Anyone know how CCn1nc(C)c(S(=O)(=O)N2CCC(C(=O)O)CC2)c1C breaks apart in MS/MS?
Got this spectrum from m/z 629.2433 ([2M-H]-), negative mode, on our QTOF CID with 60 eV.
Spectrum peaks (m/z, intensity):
major | 270.1281 314.1176
moderate | 187.0544 202.0656
minor | 123.0932
Ion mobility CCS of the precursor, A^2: 232.3
